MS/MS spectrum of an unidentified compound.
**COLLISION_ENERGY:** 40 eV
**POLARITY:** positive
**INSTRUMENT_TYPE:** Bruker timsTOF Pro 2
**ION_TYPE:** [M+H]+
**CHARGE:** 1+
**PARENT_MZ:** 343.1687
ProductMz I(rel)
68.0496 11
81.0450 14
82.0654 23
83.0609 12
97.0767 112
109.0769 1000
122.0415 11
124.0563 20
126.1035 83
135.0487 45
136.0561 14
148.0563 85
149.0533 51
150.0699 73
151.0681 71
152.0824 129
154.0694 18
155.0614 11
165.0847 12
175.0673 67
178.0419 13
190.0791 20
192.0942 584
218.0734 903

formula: C17H19FN6O
groups: urea; benzene ring; pyrazole; aryl fluoride
smiles: Cc1cc(NC(=O)NCCc2ccnn2C)nn1-c1cccc(F)c1
